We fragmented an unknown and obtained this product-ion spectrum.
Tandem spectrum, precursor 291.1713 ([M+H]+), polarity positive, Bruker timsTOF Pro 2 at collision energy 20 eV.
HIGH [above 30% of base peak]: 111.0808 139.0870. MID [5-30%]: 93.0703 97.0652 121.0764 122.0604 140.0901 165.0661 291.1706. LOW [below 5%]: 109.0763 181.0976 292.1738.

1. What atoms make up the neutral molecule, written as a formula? C16H22N2O3
2. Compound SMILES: c1(CC2CCC3(CCC3)O2)nc(C2CCOC2C=C)no1
